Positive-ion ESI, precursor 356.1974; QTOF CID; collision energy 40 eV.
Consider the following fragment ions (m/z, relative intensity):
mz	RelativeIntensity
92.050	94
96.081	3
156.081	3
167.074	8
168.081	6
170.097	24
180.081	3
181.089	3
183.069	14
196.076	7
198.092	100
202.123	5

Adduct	[M+H]+
Neutral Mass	355.1896
Formula	C20H25N3O3
Groups	amide; alcohol; tertiary amine; benzene ring; pyridine; piperidine
Smiles	NC(=O)CC1(O)CCCN(Cc2ccccc2OCc2cccnc2)C1
